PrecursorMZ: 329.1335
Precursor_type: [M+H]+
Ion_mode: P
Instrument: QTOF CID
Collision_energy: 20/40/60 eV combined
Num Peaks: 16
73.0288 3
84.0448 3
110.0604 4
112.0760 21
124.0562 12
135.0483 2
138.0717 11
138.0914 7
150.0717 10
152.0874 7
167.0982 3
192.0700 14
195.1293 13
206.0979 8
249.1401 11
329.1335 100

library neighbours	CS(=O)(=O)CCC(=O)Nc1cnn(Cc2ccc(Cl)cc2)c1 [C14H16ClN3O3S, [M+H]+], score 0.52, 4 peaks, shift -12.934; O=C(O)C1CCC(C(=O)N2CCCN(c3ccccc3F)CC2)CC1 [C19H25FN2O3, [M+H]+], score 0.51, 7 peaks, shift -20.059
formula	C15H21FN2O3S
precursor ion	C15H22FN2O3S+
smiles	c1(F)ccccc1N1CCCN(C(=O)CCS(C)(=O)=O)CC1
name	1-[4-(2-fluorophenyl)-1,4-diazepan-1-yl]-3-methanesulfonylpropan-1-one
